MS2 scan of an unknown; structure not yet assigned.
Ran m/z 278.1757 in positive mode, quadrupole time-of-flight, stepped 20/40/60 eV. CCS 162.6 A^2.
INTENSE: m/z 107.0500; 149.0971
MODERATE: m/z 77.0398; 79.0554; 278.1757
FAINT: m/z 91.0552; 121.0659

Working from [M+H]+: M = 278.1757 - 1.0073 = 277.1684 Da.
10 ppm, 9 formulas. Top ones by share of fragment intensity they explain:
C13H24FNO4 -1.9 ppm, 11%
C16H23NO3 +2.3 ppm, 100%
C14H20FN5 -6.7 ppm, 18%
C9H20FN7O2 +7.8 ppm, 44%
Best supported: C16H23NO3, mass error +2.3 ppm, RDBE 6.
Formulas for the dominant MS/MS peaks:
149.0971 C10H13O+, loss of C6H11NO2
107.0500 C7H7O+, loss of C9H17NO2
91.0552 C7H7+, loss of C9H17NO3; benzyl/tropylium
79.0554 C6H7+, loss of C10H17NO3
77.0398 C6H5+, loss of C10H19NO3; phenyl
Interpreted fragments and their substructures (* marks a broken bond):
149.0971 *Cc1ccccc1OC(C)C
107.0500 *Cc1ccccc1O*
91.0552 *Cc1ccccc1*
79.0554 *c1ccccc1*
Best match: C1C(C(=O)O)C(C)CN1Cc1ccccc1OC(C)C [C16H23NO3]
